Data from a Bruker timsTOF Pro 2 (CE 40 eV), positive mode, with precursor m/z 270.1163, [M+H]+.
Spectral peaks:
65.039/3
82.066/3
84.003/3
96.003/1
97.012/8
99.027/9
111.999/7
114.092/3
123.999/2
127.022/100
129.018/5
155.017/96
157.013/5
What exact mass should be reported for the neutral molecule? 269.1086
Any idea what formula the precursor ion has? C13H20NO3S+
What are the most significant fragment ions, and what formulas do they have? 155.017 C7H7O2S+; 127.022 C6H7OS+; 99.027 C5H7S+
Anyone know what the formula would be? C13H19NO3S
Unsaturation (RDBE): 5
Moieties: ester; methoxy; tertiary amine; pyrrolidine; thiophene
Structure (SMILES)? COCC1CCCN1Cc1ccc(C(=O)OC)s1
